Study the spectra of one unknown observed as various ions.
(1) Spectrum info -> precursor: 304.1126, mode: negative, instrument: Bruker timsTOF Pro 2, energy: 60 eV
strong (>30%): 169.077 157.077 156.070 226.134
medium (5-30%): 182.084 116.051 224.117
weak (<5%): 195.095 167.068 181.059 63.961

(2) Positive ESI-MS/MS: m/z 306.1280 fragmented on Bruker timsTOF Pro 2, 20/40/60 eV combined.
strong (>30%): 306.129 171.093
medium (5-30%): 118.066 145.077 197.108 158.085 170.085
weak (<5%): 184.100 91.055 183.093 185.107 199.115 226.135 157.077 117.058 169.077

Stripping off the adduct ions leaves 305.1199 from 304.1126 as [M-H]-; 305.1207 from 306.1280 as [M+H]+.
Predicted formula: C15H19N3O2S
MS2 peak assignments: from the [M+H]+ precursor, 197.108 C13H13N2+, 171.093 C11H11N2+, 158.085 C10H10N2+, 145.077 C9H9N2+, 118.066 C8H8N+
Q: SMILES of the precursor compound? CS(=O)(=O)N1CCCC(c2nc(-c3ccccc3)c[nH]2)C1
